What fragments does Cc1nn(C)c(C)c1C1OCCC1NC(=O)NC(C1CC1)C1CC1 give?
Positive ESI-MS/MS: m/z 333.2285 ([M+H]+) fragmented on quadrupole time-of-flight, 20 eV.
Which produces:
86.060/3 C4H8NO+;93.070/2 C7H9+;95.086/38 C7H11+;111.092/2 C6H11N2+;129.066/3 C5H9N2O2+;141.067/3;166.134/3 C9H16N3+;178.135/5 C10H16N3+;196.145/100 C10H18N3O+;222.124/2 C11H16N3O2+;223.145/21 C12H19N2O2+;239.151/9 C11H19N4O2+;290.223/2;333.229/16 C18H29N4O2+
Ion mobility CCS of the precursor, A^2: 184.1
